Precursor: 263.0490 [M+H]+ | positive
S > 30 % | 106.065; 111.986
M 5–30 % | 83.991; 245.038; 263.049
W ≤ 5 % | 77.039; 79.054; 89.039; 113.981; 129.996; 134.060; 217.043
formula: C12H10N2O3S
precursor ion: C12H11N2O3S+
smiles: O=C(O)Cc1ccc(NC(=O)c2cscn2)cc1
instrument: Bruker timsTOF Pro 2
collision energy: stepped 20/40/60 eV
ccs: 153.6
